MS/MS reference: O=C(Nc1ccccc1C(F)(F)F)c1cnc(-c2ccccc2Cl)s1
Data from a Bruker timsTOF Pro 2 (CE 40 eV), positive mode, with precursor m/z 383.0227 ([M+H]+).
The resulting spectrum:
138.011=18,154.972=100,168.026=8 (C8H4F2NO+),186.002=39 (C10H4NOS+),193.983=14 (C9H5ClNS+),195.999=30,206.007=31,239.968=8,308.042=8,323.004=10 (C17H8ClN2OS+),343.010=30 (C17H9ClFN2OS+),363.017=84 (C17H10ClF2N2OS+)
CCS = 181.7
